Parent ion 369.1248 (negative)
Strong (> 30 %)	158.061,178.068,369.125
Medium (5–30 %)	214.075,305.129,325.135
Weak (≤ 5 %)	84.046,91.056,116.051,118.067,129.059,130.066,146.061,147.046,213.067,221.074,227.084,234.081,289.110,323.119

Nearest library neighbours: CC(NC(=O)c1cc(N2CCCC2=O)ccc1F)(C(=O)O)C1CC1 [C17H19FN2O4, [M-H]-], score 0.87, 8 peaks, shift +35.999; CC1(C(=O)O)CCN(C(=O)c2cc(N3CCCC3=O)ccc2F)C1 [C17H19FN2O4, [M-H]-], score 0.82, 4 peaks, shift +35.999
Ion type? [M-H]-
Which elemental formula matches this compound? C20H19FN2O4
What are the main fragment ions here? 325.135 C19H18FN2O2-, 305.129 C19H17N2O2-, 214.075 C12H10N2O2-, 213.067 C12H9N2O2-, 178.068 C10H9FNO-, 158.061 C10H8NO-, 116.051 C8H6N-
Canonical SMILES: O=C(NC(Cc1ccccc1)C(=O)O)c1cc(N2CCCC2=O)ccc1F
Which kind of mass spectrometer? Bruker timsTOF Pro 2
Energy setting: stepped 20/40/60 eV
Collision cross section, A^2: 190.1
